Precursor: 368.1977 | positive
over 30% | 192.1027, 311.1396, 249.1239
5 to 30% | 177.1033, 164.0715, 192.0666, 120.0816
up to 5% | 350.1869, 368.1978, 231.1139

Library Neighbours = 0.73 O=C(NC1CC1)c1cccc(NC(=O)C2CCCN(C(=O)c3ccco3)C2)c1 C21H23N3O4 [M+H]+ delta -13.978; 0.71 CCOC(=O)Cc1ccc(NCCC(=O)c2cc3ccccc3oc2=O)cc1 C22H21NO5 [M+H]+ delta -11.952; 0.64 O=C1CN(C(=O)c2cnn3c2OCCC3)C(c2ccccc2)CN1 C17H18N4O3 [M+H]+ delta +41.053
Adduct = [M+H]+
Candidate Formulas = C21H25N3O3 (+2.3 ppm), C11H23F6N7 (-4.1 ppm), C16H31FNO5P (-5.3 ppm), C14H30FN5OS2 (+7.7 ppm); 46 CHNOPSFCl formulas within 10 ppm
Formula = C21H25N3O3
Fragments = 311.1396 C18H19N2O3+; 249.1239 C13H17N2O3+; 192.1027 C11H14NO2+
Smiles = C1Cc2ccccc2N1C(=O)CNC(=O)C1CC=CCC1C(=O)NC1CC1
Instrument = Bruker timsTOF Pro 2
Collision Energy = 20 eV
Ccs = 197.0
